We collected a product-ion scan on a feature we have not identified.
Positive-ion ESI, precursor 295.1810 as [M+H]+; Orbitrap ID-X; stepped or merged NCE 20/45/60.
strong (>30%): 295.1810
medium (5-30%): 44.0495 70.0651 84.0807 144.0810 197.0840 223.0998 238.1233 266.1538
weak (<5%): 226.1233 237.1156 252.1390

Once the [M+H]+ adduct is accounted for, M = 295.1810 - 1.0073 = 294.1737 Da.
Only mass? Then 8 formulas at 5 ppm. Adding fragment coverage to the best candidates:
C11H24ClFN6 +0.8 ppm, 76%
C19H22N2O +1.7 ppm, 93%
C9H20F2N8O +3.1 ppm, 93%
Equal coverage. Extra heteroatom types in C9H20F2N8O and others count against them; C19H22N2O stands (+1.7 ppm, RDBE 10).
Fragments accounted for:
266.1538 C18H20NO+, loss of CH3N
238.1233 C16H16NO+, loss of C3H7N
226.1233 C15H16NO+, loss of C4H7N
223.0998 C15H13NO+, loss of C4H10N
197.0840 C13H11NO+, loss of C6H12N
144.0810 C10H10N+, loss of C9H13NO
84.0807 C5H10N+, loss of C14H13NO; tetrahydropyridinium (piperidine type)
70.0651 C4H8N+, loss of C15H15NO
44.0495 C2H6N+, loss of C17H17NO
The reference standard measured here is eburnamonine, C19H22N2O, CCC12CCCN3CCc4c(n(c5ccccc45)C(=O)C1)C32.
